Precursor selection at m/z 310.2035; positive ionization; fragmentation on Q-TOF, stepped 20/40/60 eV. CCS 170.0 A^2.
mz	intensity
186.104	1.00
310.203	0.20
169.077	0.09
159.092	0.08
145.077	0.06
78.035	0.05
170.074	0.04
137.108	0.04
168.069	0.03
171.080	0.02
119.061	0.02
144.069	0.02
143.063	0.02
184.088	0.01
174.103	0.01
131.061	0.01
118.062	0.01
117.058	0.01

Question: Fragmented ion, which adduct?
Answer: [M+H]+
Question: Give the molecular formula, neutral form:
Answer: C18H23N5
Question: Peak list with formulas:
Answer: 186.104 C11H12N3+, 170.074 C10H8N3+, 169.077 C11H9N2+, 168.069 C11H8N2+, 159.092 C10H11N2+, 145.077 C9H9N2+, 137.108 C8H13N2+, 78.035 C5H4N+
Question: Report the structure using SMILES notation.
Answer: Cc1nn(-c2ccccn2)c(C)c1CN1CCCC(CC#N)C1
